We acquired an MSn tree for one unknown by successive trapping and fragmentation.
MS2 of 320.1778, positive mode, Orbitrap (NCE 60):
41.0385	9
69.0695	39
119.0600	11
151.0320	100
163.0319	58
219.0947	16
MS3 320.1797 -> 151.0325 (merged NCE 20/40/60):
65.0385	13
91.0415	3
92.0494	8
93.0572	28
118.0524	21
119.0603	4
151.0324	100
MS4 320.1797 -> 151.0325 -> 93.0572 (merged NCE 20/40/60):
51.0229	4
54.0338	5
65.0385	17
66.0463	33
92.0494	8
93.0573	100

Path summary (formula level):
C17H26N3OS+ -(C10H19NO)-> C7H7N2S+ -(CNS)-> C6H7N+
Question: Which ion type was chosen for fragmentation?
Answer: [M+H]+
Question: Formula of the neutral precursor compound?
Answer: C17H25N3OS
Question: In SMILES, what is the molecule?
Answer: C(CCC)C(=O)NC(=S)Nc1ccccc1N1CCCCC1
Question: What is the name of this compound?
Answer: N-pentanoyl-N'-[2-(1-piperidinyl)phenyl]thiourea
